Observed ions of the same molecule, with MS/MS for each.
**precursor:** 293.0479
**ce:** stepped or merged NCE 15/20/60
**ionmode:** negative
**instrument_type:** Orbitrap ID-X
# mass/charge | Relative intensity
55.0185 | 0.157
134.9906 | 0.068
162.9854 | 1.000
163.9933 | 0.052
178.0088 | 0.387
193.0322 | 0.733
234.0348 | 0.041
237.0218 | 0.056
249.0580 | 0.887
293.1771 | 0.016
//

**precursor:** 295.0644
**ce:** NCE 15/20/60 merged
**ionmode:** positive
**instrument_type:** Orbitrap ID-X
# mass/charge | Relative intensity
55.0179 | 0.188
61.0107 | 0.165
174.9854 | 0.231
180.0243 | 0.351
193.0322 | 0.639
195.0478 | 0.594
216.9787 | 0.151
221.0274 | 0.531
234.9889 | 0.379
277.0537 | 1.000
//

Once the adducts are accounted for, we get 294.0552 from 293.0479 as [M-H]-, 294.0571 from 295.0644 as [M+H]+.
{"formula": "C14H14O5S", "fragments": "from the [M-H]- precursor, 249.0580 C13H13O3S-, 237.0218 C11H9O4S-, 193.0322 C10H9O2S-, 178.0088 C9H6O2S-, 55.0185 C3H3O-", "class": "1-benzothiophenes", "name": "MSA-2", "smiles": "COc1cc2cc(C(=O)CCC(=O)O)sc2cc1OC"}
